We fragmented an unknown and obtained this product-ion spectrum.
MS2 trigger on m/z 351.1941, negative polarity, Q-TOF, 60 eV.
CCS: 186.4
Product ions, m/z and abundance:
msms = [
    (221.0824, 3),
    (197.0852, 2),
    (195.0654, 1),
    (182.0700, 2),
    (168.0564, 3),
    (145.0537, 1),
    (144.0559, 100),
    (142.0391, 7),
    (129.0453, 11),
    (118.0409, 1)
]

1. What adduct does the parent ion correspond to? [M-H]-
2. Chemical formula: C19H24N6O
3. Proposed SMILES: CCN1CCOC(CNc2ccnc3ccncc23)C1c1ccnn1C
